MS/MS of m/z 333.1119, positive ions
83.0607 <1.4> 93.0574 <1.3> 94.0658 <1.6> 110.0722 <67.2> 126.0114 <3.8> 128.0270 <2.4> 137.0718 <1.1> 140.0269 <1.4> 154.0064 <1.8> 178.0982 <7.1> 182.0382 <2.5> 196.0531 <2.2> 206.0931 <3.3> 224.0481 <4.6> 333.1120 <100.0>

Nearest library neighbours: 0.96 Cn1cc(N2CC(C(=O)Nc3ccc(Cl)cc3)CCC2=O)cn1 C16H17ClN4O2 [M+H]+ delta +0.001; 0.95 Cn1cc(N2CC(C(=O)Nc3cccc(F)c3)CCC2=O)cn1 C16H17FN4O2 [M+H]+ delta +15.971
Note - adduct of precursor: [M+H]+
Possible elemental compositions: C16H17ClN4O2 (+1.9 ppm), C14H21FN2O2S2 (+5.3 ppm), C10H24N2O6S2 (-8.9 ppm), C14H16ClF3N4 (+9.2 ppm); 81 CHNOPSFCl formulas within 10 ppm
MolecularFormula: C16H17ClN4O2
What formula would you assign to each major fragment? 224.0481 C11H11ClNO2+; 206.0931 C10H12N3O2+; 178.0982 C9H12N3O+; 126.0114 C6H5ClN+; 110.0722 C5H8N3+
Assigned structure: Cn1cc(N2CC(C(=O)Nc3ccccc3Cl)CCC2=O)cn1
MS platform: Bruker timsTOF Pro 2
Collision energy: 20/40/60 eV combined
Collision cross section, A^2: 181.5
